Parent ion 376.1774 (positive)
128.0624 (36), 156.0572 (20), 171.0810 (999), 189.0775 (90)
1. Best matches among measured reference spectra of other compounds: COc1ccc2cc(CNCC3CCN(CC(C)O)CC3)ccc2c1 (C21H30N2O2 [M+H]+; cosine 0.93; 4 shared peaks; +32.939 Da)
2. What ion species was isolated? [M+H]+
3. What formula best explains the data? C21H21N5O2
4. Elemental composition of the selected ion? C21H22N5O2+
5. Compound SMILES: COc1ccc2cc(CNC(=O)c3cn(C)nc3-c3cnn(C)c3)ccc2c1
6. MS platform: Bruker timsTOF Pro 2
7. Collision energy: 40 eV
8. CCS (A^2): 192.1
